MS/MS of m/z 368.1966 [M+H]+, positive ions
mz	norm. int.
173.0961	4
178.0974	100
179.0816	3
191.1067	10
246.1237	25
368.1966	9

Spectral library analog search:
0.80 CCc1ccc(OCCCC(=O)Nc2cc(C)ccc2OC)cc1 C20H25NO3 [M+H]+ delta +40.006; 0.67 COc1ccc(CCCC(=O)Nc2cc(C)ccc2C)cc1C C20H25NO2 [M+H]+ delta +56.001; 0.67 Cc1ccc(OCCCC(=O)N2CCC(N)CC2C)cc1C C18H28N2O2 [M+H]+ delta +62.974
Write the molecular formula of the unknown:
C21H25N3O3
What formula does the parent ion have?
C21H26N3O3+
Key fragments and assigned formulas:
246.1237 C13H16N3O2+; 191.1067 C12H15O2+; 178.0974 C9H12N3O+; 173.0961 C12H13O+
Proposed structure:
Cc1ccc(OCCCC(=O)N2CCCc3ccc(C(N)=O)nc32)cc1C
Instrument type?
Orbitrap ID-X
Collision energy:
20% (normalized)
